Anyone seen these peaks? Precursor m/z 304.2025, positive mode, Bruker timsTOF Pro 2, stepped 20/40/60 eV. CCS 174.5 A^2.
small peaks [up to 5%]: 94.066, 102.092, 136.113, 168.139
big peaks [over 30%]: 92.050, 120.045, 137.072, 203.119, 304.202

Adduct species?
[M+H]+
What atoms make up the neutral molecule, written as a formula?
C17H25N3O2
Sum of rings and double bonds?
7
Candidate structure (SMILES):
COC1CCN(C2CCCC2NC(=O)c2cnccc2C)C1
What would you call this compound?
N-[(1R,2S)-2-(3-methoxypyrrolidin-1-yl)cyclopentyl]-4-methylpyridine-3-carboxamide
